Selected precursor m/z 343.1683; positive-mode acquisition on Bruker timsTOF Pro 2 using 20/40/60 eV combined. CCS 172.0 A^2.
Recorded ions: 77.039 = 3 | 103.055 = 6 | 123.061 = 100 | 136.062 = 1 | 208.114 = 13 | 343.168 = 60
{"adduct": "[M+H]+", "neutral_mass": "342.1604", "formula": "C17H19FN6O", "fragments": "208.114 C12H15FNO+; 123.061 C8H8F+; 103.055 C8H7+", "smiles": "Cc1cc(F)ccc1CN(C)C(=O)CCn1cnc2c(N)ncnc21"}
